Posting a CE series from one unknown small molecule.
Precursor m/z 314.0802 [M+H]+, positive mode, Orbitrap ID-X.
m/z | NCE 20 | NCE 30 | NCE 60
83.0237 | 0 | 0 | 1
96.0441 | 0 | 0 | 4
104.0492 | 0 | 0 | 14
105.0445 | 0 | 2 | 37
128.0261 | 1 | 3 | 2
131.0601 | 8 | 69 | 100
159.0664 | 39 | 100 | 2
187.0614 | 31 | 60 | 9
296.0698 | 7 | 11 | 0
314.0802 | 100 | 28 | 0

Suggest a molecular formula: C15H12ClN5O
Inferred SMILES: O=C(Cc1nc(-c2ccccn2)n[nH]1)Nc1ccc(Cl)cc1
